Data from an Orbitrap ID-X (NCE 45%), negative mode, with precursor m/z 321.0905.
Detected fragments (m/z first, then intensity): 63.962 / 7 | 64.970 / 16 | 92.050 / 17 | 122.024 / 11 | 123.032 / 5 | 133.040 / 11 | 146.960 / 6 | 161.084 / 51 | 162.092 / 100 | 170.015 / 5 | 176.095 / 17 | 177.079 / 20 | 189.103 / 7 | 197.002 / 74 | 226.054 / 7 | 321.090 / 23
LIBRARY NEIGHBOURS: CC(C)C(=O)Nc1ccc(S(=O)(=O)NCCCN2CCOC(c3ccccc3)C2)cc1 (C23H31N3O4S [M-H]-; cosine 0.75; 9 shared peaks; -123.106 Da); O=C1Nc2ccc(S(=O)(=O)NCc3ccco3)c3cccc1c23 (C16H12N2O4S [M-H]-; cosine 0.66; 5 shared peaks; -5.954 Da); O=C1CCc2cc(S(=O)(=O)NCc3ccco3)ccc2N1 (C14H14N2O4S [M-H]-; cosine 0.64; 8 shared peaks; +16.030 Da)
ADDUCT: [M-H]-
NEUTRAL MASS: 322.0987
CANDIDATE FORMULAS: C15H18N2O4S (-3.0 ppm), C14H21F2O2PS (+3.1 ppm), C10H21F2O7P (-4.7 ppm); 36 CHNOPSFCl formulas within 5 ppm
FORMULA: C15H18N2O4S
FRAGMENTS: 197.002 C7H5N2O3S-; 162.092 C10H12NO-; 161.084 C10H11NO-
SMILES: C(NS(=O)(=O)c1ccc(NC(=O)CCC)cc1)c1ccco1
